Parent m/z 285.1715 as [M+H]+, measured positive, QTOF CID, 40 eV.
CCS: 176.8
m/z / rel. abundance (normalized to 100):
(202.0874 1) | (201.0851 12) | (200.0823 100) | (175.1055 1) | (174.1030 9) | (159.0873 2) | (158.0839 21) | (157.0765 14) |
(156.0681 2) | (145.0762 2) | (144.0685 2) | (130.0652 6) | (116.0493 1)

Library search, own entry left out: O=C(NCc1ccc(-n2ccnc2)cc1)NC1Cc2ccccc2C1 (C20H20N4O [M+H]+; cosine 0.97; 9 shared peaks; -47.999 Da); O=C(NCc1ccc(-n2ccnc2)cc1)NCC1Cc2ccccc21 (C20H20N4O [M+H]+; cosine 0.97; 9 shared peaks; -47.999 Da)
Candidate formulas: C16H20N4O (+1.8 ppm), C12H25FO6 (+2.5 ppm), C8H24N6O3S (+4.1 ppm), C11H20F4N4 (+6.4 ppm); 16 CHNOPSFCl formulas within 10 ppm
Based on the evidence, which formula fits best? C16H20N4O
Give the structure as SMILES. N(CCC1CC1)C(=O)NCc1cccc(-n2ccnc2)c1
